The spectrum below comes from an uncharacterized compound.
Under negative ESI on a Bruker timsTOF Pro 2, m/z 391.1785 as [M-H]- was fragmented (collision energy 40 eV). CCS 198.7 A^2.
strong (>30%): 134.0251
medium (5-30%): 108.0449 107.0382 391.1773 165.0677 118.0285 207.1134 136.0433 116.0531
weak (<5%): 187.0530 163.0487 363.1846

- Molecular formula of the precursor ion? C22H23N4O3-
- Assignment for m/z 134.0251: C7H4NO2-
- Which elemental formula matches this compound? C22H24N4O3
- Suggested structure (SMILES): N#Cc1ccc(CN2CCCN(CC(=O)Nc3ccc4c(c3)OCO4)CC2)cc1
